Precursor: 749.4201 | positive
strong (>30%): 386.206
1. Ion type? [2M+Na]+
2. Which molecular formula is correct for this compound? C19H29N3O4
3. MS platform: Bruker timsTOF Pro 2
4. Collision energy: 40 eV
5. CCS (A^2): 266.6
